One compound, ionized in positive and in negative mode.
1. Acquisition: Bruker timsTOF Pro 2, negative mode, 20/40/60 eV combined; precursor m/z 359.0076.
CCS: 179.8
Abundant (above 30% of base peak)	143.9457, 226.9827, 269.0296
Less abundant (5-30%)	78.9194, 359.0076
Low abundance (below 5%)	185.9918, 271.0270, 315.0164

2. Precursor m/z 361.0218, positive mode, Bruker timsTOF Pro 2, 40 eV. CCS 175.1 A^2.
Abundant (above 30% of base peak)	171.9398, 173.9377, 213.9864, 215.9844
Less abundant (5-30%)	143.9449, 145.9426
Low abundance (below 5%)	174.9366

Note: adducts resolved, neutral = 360.0149 from 359.0076 as [M-H]-; 360.0145 from 361.0218 as [M+H]+.
- Top-ranked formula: C13H17BrN2O3S
- Which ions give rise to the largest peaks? from the [M+H]+ precursor, 213.9864 C8H9BrNO+; 171.9398 C5H3BrNO+; 143.9449 C4H3BrN+
- Connectivity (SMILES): CC(C)n1cc(Br)cc1C(=O)NC1(C(=O)O)CCSC1
